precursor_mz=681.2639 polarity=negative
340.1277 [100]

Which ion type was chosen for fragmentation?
[2M-H]-
Proposed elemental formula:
C16H18F3N3O2
Peak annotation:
340.1277 C16H17F3N3O2-
MS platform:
Bruker timsTOF Pro 2
Which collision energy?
20 eV
CCS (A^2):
238.6
